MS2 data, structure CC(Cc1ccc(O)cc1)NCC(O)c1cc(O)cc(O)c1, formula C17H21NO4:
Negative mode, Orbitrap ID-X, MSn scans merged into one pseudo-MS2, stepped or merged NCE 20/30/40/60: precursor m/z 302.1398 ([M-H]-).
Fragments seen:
41.0031 -- 14, 65.0394 -- 6, 67.0187 -- 2, 69.0344 -- 34, 93.0344 -- 26, 95.0137 -- 5, 95.0500 -- 19, 97.0293 -- 36, 109.0291 -- 4, 110.0243 -- 3,
111.0449 -- 3, 121.0293 -- 2, 137.0242 -- 69, 138.0318 -- 8, 139.0398 -- 55, 168.0662 -- 6, 302.1384 -- 100
